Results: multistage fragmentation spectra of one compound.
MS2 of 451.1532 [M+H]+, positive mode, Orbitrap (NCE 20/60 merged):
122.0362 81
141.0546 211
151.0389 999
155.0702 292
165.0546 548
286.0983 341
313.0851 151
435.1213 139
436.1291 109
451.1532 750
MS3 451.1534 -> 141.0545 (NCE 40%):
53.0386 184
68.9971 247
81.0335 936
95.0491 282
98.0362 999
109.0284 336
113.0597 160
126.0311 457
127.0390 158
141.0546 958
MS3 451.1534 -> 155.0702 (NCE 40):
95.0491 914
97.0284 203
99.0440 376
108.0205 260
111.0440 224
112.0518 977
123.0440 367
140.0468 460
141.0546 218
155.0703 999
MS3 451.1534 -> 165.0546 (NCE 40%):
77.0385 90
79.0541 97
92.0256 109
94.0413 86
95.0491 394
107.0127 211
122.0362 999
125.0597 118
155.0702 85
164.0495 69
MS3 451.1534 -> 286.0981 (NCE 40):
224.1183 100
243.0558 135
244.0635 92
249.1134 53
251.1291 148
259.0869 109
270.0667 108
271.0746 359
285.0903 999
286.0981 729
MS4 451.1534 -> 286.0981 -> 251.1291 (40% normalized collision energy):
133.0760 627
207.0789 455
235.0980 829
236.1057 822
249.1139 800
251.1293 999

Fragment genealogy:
C24H24ClN4O3+ -(C15H15ClN4)-> C9H9O3+
Q: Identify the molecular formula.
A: C24H23ClN4O3
Q: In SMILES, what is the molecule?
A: COc1cc(OC)cc(C(=O)Nc2ccc(Cl)c(-c3nc4ccc(N(C)C)cc4[nH]3)c2)c1
Q: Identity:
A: HhAntag
